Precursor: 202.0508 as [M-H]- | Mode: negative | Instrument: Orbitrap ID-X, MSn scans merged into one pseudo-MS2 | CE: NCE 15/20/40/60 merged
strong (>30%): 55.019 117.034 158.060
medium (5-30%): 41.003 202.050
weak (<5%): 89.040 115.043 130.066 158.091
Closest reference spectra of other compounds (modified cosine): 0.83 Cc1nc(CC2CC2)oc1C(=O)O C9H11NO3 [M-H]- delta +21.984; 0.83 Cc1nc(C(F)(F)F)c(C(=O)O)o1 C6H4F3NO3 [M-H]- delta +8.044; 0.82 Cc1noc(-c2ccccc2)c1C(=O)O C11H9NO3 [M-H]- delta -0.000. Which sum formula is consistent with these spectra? C11H9NO3. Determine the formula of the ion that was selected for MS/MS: C11H8NO3-. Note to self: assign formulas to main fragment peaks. 158.060 C10H8NO-. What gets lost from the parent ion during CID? CO2 (carbon dioxide) to 158.060. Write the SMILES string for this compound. Cc1nc(-c2ccccc2)oc1C(=O)O. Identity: 4-methyl-2-phenyl-1,3-oxazole-5-carboxylic Acid.
